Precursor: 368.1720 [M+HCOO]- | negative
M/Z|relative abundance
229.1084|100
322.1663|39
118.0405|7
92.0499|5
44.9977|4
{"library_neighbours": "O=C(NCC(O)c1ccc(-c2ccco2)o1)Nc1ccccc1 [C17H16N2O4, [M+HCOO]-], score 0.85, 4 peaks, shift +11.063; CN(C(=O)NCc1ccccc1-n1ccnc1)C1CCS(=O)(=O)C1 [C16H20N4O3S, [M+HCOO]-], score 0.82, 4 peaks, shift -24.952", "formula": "C18H21N5O", "neutral_losses": "CH2O2 (formic acid from the adduct) to 322.1663", "smiles": "CC(C)CC(NC(=O)Nc1ccccc1)c1nnc2ccccn12", "instrument": "Orbitrap ID-X", "collision_energy": "NCE 20"}
